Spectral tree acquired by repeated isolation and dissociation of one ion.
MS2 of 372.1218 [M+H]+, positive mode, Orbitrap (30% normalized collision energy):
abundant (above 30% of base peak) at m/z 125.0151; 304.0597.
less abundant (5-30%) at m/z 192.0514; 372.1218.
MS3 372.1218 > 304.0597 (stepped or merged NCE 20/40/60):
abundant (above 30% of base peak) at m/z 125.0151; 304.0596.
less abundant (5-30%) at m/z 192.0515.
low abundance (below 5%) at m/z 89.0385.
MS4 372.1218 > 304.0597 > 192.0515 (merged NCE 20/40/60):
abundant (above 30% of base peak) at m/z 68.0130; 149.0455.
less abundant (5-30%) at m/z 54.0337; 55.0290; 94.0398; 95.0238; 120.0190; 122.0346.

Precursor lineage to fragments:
C18H19ClN5O2+ -(C5H8)-> C13H11ClN5O2+ -(C6H5Cl)-> C7H6N5O2+
Q: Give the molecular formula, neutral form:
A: C18H18ClN5O2
Q: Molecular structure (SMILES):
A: O=c1[nH]c2nc(NCc3ccccc3Cl)ncc2c(=O)n1C1CCCC1
Q: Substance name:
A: 7-[(2-chlorobenzyl)amino]-3-cyclopentylpyrimido[4,5-d]pyrimidine-2,4(1H,3H)-dione
